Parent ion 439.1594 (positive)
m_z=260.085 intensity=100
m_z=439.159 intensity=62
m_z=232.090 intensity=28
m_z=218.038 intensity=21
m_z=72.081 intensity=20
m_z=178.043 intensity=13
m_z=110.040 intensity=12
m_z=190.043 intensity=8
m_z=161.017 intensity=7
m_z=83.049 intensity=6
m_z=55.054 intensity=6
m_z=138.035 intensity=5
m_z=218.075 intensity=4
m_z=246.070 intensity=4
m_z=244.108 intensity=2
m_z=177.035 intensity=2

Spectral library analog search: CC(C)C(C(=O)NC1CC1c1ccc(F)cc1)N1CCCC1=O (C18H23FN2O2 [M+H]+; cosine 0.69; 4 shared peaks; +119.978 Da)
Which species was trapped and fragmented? [M+H]+
What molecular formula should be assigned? C23H23FN4O2S
Which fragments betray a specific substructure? 72.081 = valine immonium
Sum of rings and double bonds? 14
What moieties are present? amide, lactam, thioether, benzene ring, aryl fluoride
SMILES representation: CCC(SC1=Nc2ccccc2C2=NC(C(C)C)C(=O)N12)C(=O)Nc1ccc(F)cc1
Instrument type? Orbitrap ID-X
CE: stepped or merged NCE 20/30/60
